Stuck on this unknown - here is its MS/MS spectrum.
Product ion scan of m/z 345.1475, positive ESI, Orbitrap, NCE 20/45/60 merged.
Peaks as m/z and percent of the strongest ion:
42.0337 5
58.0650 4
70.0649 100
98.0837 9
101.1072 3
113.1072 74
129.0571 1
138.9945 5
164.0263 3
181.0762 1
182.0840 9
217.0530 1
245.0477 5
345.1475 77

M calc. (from [M+H]+): 345.1475 - 1.0073 = 344.1402 Da
Exam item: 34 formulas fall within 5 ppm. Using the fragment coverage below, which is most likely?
C17H21N4O2P 0.0 ppm, 100%
C18H21ClN4O -0.5 ppm, 100%
C13H18F2N6O3 -1.8 ppm, 99%
C16H20N6OS -5.0 ppm, 100%
Fragments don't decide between C18H21ClN4O and C17H21N4O2P here. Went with C18H21ClN4O (-0.5 ppm, RDBE 10).
Can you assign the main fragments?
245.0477 C13H10ClN2O+, loss of C5H12N2
182.0840 C12H10N2+, loss of C6H12ClN2O
164.0263 C9H7ClN+, loss of C9H15N3O
113.1072 C6H13N2+, loss of C12H9ClN2O
98.0837 C5H10N2+, loss of C13H12ClN2O
70.0649 C4H8N+, loss of C14H14ClN3O
58.0650 C3H8N+, loss of C15H14ClN3O
42.0337 C2H4N+, loss of C16H18ClN3O
The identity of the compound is CN1CCN(CC(C#N)Cc2cc(-c3ccccc3Cl)on2)CC1, formula C18H21ClN4O.
